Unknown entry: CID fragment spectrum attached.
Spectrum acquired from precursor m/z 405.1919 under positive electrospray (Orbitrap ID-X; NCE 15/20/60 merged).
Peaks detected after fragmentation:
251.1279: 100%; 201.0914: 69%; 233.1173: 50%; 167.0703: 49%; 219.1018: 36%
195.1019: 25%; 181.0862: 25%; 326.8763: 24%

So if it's [M+H]+, the molecule itself is 405.1919 - 1.0073 = 404.1846 Da.
57 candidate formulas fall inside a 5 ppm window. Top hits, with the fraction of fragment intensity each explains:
C14H26FN8O3P -0.8 ppm, 94%
C15H26ClFN8O2 -1.2 ppm, 81%
C16H24N10OS -2.2 ppm, 94%
C22H28O7 +2.8 ppm, 94%
C18H27F3N4OS -2.8 ppm, 94%
Candidate C22H28O7 preferred (+2.8 ppm, RDBE 9); candidates such as C16H24N10OS achieve the same coverage only with more heteroatom kinds.
Given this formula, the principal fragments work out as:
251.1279 C14H19O4+, loss of C8H10O3
233.1173 C14H17O3+, loss of C8H12O4
219.1018 C13H15O3+, loss of C9H14O4
201.0914 C13H13O2+, loss of C9H16O5
167.0703 C9H11O3+, loss of C13H18O4
Natural-product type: Shikimates and Phenylpropanoids; Lignans
Where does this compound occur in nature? Licaria aurea
The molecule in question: Fragransin B2 (C22H28O7), SMILES O1C(c2cc(OC)c(O)c(OC)c2)C(C)C(C)C1c1cc(OC)c(O)c(OC)c1.
